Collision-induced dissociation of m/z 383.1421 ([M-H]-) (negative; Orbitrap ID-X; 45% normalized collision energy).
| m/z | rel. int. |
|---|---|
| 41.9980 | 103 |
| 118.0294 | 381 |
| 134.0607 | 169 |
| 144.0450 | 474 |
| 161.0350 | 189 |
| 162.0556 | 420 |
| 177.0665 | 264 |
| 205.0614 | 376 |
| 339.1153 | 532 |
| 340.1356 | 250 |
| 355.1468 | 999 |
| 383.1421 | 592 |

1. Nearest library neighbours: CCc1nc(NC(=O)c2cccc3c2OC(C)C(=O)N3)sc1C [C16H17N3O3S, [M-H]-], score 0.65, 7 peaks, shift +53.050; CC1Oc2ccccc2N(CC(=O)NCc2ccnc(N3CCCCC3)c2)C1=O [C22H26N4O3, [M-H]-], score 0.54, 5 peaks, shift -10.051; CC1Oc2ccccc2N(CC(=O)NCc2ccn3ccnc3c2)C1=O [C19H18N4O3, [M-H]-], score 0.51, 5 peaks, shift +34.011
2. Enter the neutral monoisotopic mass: 384.1485
3. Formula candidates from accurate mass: C9H24F3N6O5P (-1.1 ppm), C11H25ClF4N6S (+2.0 ppm), C21H21FN2O4 (+2.2 ppm); 55 CHNOPSFCl formulas within 5 ppm
4. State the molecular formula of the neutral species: C21H21FN2O4
5. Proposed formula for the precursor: C21H20FN2O4-
6. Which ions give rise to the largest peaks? 355.1468 C20H20FN2O3-, 339.1153 C19H16FN2O3-, 162.0556 C9H8NO2-, 144.0450 C9H6NO-, 118.0294 C7H4NO-
7. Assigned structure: CC1Oc2c(cccc2C(=O)NC2(c3ccc(F)cc3)CCOCC2)NC1=O
